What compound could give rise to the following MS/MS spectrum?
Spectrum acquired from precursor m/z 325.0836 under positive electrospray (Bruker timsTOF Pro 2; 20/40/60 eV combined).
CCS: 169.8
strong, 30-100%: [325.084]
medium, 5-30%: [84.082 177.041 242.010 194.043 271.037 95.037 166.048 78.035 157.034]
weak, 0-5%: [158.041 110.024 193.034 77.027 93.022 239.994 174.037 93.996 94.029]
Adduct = [M+H]+
Formula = C12H15F3N2O3S
Groups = sulfonamide, pyridine, trifluoromethyl
Smiles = CN(C1CCC1)S(=O)(=O)c1ccc(OCC(F)(F)F)nc1
